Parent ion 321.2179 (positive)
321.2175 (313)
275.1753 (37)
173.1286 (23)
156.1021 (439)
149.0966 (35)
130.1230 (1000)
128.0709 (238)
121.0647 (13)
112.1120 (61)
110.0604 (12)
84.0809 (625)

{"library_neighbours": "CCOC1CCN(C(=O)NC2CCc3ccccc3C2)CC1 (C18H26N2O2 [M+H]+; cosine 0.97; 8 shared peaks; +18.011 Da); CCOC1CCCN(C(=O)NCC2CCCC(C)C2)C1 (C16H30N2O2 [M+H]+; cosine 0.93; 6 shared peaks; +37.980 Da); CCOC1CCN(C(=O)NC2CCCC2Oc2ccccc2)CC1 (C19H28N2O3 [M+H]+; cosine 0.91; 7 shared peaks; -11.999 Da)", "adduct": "[M+H]+", "candidate_formulas": "C18H28N2O3 (+2.0 ppm), C18H28F4 (-6.5 ppm), C11H25FN8O2 (+6.8 ppm); 15 CHNOPSFCl formulas within 10 ppm", "formula": "C18H28N2O3", "fragments": "156.1021 C8H14NO2+; 130.1230 C7H16NO+; 128.0709 C6H10NO2+; 112.1120 C7H14N+; 84.0809 C5H10N+", "groups": "methoxy; urea; benzene ring; piperidine", "smiles": "N(C(=O)N1CCC(OCC)CC1)C(C)Cc1cccc(OC)c1", "instrument": "Bruker timsTOF Pro 2", "collision_energy": "20 eV", "ccs": "177.7"}
